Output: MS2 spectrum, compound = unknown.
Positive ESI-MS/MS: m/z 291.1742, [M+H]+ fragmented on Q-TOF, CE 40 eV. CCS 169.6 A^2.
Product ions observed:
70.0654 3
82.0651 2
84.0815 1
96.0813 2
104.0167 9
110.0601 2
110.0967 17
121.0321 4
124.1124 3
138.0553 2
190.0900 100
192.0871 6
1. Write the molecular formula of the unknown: C13H26N2O3S
2. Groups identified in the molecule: amide; tertiary amine
3. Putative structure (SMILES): CCC(C)NC(=O)C(C)N1CCC(C)S(=O)(=O)CC1
4. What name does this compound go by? N-(butan-2-yl)-2-(7-methyl-1,1-dioxo-1lambda6,4-thiazepan-4-yl)propanamide
